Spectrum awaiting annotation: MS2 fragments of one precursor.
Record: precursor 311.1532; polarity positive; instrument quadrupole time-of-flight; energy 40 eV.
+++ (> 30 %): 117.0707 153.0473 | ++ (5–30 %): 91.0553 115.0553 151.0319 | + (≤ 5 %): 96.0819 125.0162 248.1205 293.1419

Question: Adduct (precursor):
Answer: [M+H]+
Question: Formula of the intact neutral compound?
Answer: C16H23ClN2O2
Question: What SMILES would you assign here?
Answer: CCc1cccc(Cl)c1CN1CCCC(O)(CC(N)=O)C1
Question: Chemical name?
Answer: 2-{1-[(2-chloro-6-ethylphenyl)methyl]-3-hydroxypiperidin-3-yl}acetamide
